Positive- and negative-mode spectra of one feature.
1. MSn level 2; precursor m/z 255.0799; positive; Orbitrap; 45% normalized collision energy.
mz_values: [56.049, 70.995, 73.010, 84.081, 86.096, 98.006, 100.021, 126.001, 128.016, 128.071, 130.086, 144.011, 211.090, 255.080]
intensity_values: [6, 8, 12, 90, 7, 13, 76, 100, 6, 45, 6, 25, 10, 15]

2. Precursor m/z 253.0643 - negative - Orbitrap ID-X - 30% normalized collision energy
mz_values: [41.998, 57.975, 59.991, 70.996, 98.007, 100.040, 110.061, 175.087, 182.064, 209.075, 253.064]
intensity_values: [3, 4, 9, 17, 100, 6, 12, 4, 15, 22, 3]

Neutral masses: 254.0726 from 255.0799 as [M+H]+, 254.0716 from 253.0643 as [M-H]-.
- Candidate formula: C11H14N2O3S
- Which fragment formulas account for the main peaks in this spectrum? from the [M-H]- precursor, 209.075 C10H13N2OS-; 182.064 C9H12NOS-; 110.061 C6H8NO-; 100.040 C4H6NO2-; 98.007 C4H4NS-
- What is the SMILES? c1nc(C)c(C(=O)N2CCCCC2C(=O)O)s1
